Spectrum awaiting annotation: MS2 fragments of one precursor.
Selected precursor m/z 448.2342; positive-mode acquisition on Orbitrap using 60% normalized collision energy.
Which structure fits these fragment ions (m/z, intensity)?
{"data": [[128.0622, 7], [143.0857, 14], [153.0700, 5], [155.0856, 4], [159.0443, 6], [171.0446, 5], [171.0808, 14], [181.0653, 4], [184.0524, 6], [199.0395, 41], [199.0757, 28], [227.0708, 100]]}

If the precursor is [M+NH4]+, then M = 448.2342 - 18.0338 = 430.2004 Da.
Within 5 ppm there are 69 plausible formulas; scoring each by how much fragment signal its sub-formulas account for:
C25H26N4O3 -0.3 ppm, 100%
C20H29F3N4OS -2.4 ppm, 77%
C19H32Cl2N6O -2.5 ppm, 77%
C24H30O7 +2.8 ppm, 100%
Fragment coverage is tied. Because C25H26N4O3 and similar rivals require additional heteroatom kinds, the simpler C24H30O7 is chosen (+2.8 ppm; RDBE 10).
Subformula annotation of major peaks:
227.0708 C14H11O3+, loss of C10H23NO4
199.0757 C13H11O2+, loss of C11H23NO5
199.0395 C12H7O3+, loss of C12H27NO4
184.0524 C12H8O2+, loss of C12H26NO5
171.0808 C12H11O+, loss of C12H23NO6
171.0446 C11H7O2+, loss of C13H27NO5
159.0443 C10H7O2+, loss of C14H27NO5
Compound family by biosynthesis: Shikimates and Phenylpropanoids / Coumarins
The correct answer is Athamantin, C24H30O7, SMILES CC(C)CC(=O)OC1c2c(ccc3ccc(=O)oc23)OC1C(C)(C)OC(=O)CC(C)C.
